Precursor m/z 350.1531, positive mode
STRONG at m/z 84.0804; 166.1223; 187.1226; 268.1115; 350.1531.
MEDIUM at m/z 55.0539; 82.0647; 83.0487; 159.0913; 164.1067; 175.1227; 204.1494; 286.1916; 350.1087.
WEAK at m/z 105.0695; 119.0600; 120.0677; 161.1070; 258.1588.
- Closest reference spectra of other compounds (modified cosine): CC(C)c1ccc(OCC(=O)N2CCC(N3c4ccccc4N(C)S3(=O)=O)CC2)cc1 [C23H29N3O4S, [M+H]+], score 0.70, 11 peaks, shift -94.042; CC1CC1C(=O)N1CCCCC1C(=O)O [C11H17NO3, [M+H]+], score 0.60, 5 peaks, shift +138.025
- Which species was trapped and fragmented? [M+H]+
- Candidate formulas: C17H23N3O3S (-0.5 ppm), C15H25FNO5P (+1.1 ppm), C11H26Cl2FN5O2 (+3.0 ppm); 31 CHNOPSFCl formulas within 5 ppm
- State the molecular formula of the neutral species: C17H23N3O3S
- Formula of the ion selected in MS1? C17H24N3O3S+
- Unsaturation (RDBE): 8
- Functional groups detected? amide, aniline nitrogen, sulfonamide, benzene ring, piperidine
- SMILES: CN1c2ccccc2N(C2CCN(C(=O)C3CCC3)CC2)S1(=O)=O
- MS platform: Orbitrap ID-X
- Collision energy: NCE 20%
